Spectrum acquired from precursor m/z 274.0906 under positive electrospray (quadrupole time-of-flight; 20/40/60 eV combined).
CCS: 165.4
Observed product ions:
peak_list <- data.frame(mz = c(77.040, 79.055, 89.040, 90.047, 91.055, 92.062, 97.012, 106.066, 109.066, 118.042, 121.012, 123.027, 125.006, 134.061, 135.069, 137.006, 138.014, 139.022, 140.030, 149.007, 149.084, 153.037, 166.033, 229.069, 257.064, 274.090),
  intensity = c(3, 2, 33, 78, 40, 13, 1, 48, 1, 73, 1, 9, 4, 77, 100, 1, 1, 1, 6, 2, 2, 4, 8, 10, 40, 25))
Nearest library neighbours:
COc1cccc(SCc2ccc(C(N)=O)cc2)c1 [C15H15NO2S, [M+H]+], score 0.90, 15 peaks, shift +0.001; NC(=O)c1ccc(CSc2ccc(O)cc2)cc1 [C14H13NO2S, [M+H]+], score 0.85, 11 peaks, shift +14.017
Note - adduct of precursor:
[M+H]+
Exact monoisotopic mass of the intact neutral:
273.0823
Predicted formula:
C15H15NO2S
Which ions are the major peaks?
135.069 C8H9NO+, 134.061 C8H8NO+, 118.042 C8H6O+, 106.066 C7H8N+, 90.047 C7H6+
Class-specific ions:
91.055 = benzyl/tropylium
Inferred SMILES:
COc1ccc(SCc2ccc(C(N)=O)cc2)cc1
